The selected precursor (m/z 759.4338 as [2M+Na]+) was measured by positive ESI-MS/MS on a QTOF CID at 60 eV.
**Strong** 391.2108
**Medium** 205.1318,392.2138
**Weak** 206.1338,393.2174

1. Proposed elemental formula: C21H28N4O2
2. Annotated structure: c12ccc(CCNC(=O)N3CCCCC3CN3CCCC3=O)cc1cc[nH]2
